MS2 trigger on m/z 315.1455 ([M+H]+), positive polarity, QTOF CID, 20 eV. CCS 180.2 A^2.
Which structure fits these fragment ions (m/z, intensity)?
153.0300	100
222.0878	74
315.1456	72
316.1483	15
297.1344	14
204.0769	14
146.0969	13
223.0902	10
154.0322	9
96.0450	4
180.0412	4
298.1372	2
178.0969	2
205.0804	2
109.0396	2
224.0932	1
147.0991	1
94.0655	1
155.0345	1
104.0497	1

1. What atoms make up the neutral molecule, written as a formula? C16H18N4O3
2. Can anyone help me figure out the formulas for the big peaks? 297.1344 C16H17N4O2+, 222.0878 C10H12N3O3+, 204.0769 C10H10N3O2+, 153.0300 C6H5N2O3+, 146.0969 C10H12N+
3. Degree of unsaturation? 10
4. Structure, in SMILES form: Cn1nc(C(=O)O)cc1C(=O)NC1CC(Nc2ccccc2)C1
